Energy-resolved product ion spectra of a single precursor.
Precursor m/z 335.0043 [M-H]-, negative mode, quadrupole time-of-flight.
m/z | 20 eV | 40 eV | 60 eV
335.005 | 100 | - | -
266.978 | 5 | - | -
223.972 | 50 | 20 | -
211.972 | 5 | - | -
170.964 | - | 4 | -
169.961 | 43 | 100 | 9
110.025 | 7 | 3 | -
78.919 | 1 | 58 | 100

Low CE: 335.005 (C14H12BrN2O3-) most intense. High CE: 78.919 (Br-) most intense.
For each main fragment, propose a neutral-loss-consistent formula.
223.972 C9H7BrNO-; 169.961 C6H5BrN-; 78.919 Br-
Formula:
C14H13BrN2O3
Which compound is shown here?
N-(3-bromophenyl)-3-[(furan-2-yl)formamido]propanamide
Compound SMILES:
O=C(CCNC(=O)c1ccco1)Nc1cccc(Br)c1
